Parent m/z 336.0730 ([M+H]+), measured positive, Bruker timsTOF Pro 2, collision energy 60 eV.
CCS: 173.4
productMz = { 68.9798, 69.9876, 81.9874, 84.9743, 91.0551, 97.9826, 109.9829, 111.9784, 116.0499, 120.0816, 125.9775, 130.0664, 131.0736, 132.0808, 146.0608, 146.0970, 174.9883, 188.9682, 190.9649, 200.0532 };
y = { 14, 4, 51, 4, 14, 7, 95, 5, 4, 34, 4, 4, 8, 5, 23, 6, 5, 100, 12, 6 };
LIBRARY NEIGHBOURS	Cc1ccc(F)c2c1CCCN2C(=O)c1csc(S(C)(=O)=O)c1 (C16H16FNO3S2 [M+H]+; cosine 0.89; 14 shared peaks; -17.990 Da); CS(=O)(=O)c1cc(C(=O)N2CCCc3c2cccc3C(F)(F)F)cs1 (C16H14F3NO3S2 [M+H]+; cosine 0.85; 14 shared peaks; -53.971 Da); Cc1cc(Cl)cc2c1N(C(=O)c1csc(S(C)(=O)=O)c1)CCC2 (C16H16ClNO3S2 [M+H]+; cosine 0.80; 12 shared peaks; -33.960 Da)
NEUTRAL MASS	335.0650
CANDIDATE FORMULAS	C9H19Cl2N3O6 (+1.9 ppm), C16H17NO3S2 (+2.2 ppm), C12H17NO8S (-5.3 ppm), C11H17F4NO2S2 (+6.1 ppm), C9H20ClFN3O3PS (+6.5 ppm); 84 CHNOPSFCl formulas within 10 ppm
FORMULA	C16H17NO3S2
SMILES	Cc1ccc2c(c1)N(C(=O)c1csc(S(C)(=O)=O)c1)CCC2
NAME	1-(5-methanesulfonylthiophene-3-carbonyl)-7-methyl-1,2,3,4-tetrahydroquinoline
